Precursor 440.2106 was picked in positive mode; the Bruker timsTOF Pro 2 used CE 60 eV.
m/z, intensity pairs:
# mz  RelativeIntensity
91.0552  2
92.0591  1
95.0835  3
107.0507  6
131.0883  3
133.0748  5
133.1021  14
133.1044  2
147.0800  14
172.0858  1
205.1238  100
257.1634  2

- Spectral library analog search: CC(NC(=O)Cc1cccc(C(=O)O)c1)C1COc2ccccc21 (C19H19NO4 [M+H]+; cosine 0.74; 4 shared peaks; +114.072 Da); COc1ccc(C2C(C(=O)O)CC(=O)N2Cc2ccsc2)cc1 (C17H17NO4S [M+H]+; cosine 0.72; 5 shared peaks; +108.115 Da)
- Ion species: [M+H]+
- Which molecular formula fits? C22H33NO6S
- Structural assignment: CCN(C(=O)C(C)OC(=O)c1cc(C(C)C)cc(C(C)C)c1O)C1CCS(=O)(=O)C1
- Which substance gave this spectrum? 1-[(1,1-dioxo-1lambda6-thiolan-3-yl)(ethyl)carbamoyl]ethyl 2-hydroxy-3,5-bis(propan-2-yl)benzoate
